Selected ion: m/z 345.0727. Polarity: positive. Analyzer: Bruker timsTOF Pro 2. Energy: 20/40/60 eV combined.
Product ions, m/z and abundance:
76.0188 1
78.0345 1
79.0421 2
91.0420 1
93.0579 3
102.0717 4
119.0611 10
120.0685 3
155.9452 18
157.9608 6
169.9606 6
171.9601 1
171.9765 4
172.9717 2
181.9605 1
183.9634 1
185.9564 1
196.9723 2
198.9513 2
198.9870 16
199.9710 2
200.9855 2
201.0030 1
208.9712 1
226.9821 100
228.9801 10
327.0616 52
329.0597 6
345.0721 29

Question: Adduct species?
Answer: [M+H]+
Question: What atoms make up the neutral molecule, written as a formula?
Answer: C13H18BrFN4O
Question: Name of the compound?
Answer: 5-bromo-2-(dimethylamino)-N-{[(2S,4S)-4-fluoropyrrolidin-2-yl]methyl}pyridine-3-carboxamide
Question: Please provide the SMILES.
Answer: CN(C)c1ncc(Br)cc1C(=O)NCC1CC(F)CN1
